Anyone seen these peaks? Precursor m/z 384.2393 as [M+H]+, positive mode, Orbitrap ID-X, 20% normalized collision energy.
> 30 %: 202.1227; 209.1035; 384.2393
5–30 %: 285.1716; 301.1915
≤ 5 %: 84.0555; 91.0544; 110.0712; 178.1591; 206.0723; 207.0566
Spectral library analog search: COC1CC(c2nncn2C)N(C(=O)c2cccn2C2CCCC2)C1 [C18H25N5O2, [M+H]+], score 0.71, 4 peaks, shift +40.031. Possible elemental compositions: C21H29N5O2 (-0.3 ppm), C21H37NOS2 (+1.0 ppm), C18H38FNO2S2 (-2.0 ppm), C15H35Cl2N7 (-2.8 ppm), C14H34FN7S2 (+5.0 ppm); 17 CHNOPSFCl formulas within 5 ppm. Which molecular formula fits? C21H29N5O2. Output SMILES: COC1CC(c2nncn2C)N(C(=O)N2CCC(Cc3ccccc3)CC2)C1.
